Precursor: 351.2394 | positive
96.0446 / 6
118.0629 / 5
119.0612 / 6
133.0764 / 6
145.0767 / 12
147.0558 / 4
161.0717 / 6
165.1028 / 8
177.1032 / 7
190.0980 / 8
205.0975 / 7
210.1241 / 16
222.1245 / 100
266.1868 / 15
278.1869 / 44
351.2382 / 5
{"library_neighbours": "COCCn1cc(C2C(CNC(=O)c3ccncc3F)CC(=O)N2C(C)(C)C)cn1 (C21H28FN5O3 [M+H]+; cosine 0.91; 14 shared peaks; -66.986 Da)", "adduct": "[M+H]+", "neutral_mass": "350.2318", "candidate_formulas": "C18H30N4O3 (+0.9 ppm), C15H31FN4O4 (-2.3 ppm), C11H27FN10O2 (+5.4 ppm), C16H27FN8 (-6.1 ppm); 20 CHNOPSFCl formulas within 10 ppm", "formula": "C18H30N4O3", "precursor_ion": "C18H31N4O3+", "groups": "amide; lactam; methoxy; pyrazole", "smiles": "CCC(=O)NCC1CC(=O)N(C(C)(C)C)C1c1cnn(CCOC)c1", "instrument": "Bruker timsTOF Pro 2", "collision_energy": "20/40/60 eV combined", "ccs": "188.9"}
